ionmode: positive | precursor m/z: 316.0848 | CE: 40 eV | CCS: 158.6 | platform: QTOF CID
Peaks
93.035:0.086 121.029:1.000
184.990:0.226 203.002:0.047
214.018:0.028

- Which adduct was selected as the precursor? [M+H]+
- Neutral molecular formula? C13H17NO6S
- Which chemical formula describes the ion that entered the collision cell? C13H18NO6S+
- Structure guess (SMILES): CCC(C)N(CC(=O)O)S(=O)(=O)c1cccc2c1OCO2
